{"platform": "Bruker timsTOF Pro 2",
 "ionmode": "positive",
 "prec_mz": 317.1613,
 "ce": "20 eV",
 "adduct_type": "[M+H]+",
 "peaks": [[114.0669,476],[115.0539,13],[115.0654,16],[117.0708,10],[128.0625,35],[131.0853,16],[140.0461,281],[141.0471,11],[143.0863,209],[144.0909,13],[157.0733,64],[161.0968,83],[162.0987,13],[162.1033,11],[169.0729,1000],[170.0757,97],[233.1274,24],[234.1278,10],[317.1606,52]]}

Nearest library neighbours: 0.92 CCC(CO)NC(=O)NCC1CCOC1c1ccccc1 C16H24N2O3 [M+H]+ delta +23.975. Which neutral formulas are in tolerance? C16H20N4O3 (+1.5 ppm), C13H24ClF3N2O (+3.5 ppm), C16H23ClF2N2 (+7.1 ppm), C11H26FN2O5P (-7.3 ppm), C9H25N4O6P (+9.0 ppm); 36 CHNOPSFCl formulas within 10 ppm. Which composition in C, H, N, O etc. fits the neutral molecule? C16H20N4O3. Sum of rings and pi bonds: 9. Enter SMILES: Cc1nc(CNC(=O)NCC2CCOC2c2ccccc2)no1. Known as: 3-[(5-methyl-1,2,4-oxadiazol-3-yl)methyl]-1-{[(2R,3S)-2-phenyloxolan-3-yl]methyl}urea.
